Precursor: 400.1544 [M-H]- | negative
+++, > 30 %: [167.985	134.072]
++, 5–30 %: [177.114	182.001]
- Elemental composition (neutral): C20H24ClN5O2
- For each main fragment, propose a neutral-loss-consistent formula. 182.001 C8H5ClNO2-; 177.114 C9H13N4-; 167.985 C7H3ClNO2-; 134.072 C7H8N3-
- Unsaturation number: 11
- Structure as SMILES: COc1ccc(Cl)cc1NC(=O)N1CCC(N(c2ccncn2)C2CC2)CC1
- Which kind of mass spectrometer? Orbitrap ID-X
- Collision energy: NCE 45
